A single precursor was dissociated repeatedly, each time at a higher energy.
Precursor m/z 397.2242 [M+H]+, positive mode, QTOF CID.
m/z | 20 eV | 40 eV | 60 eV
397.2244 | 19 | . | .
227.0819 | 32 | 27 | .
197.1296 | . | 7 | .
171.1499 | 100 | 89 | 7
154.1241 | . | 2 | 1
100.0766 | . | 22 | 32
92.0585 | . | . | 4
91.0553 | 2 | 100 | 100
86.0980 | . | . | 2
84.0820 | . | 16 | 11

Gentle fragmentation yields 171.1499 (C9H19N2O+) as the main ion, while stronger fragmentation makes 91.0553 (C7H7+) the main ion.
FRAGMENTS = 227.0819 C13H11N2O2+, 171.1499 C9H19N2O+, 100.0766 C5H10NO+, 91.0553 C7H7+, 84.0820 C5H10N+
FORMULA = C22H28N4O3
SMILES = c1ccccc1Cn1cccc(NC(=O)N2CCC(CN3CCOCC3)C2)c1=O
